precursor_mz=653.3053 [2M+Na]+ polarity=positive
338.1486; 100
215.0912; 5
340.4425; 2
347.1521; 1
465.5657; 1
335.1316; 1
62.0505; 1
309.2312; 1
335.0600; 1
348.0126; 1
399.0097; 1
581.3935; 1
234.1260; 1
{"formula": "C17H21N3O3", "fragments": "338.1486 C17H21N3NaO3+", "groups": "amide, lactam, benzene ring, piperidine", "smiles": "C1CCCC(C(=O)NC)N1C(=O)CC1C(=O)Nc2ccccc21", "instrument": "Bruker timsTOF Pro 2", "collision_energy": "40 eV", "ccs": "240.8"}
